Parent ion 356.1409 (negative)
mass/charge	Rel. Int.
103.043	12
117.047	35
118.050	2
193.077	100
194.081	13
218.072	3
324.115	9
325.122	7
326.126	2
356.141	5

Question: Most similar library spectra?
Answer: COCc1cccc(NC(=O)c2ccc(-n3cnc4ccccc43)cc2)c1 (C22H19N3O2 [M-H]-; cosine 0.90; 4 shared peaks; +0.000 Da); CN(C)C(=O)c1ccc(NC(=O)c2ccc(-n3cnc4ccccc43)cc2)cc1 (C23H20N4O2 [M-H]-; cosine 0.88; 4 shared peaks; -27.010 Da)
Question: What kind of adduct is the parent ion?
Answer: [M-H]-
Question: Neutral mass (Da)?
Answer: 357.1477
Question: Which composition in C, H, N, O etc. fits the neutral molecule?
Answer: C22H19N3O2
Question: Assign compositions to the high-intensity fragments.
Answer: 325.122 C21H15N3O-; 324.115 C21H14N3O-; 193.077 C13H9N2-; 117.047 C7H5N2-; 103.043 C7H5N-
Question: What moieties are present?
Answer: amide, methoxy, benzene ring, imidazole
Question: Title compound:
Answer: 4-(1H-1,3-benzodiazol-1-yl)-N-[4-(methoxymethyl)phenyl]benzamide
Question: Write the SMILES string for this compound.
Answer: COCc1ccc(NC(=O)c2ccc(-n3cnc4ccccc43)cc2)cc1
Question: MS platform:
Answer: Bruker timsTOF Pro 2
Question: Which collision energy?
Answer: 40 eV
Question: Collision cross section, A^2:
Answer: 199.4
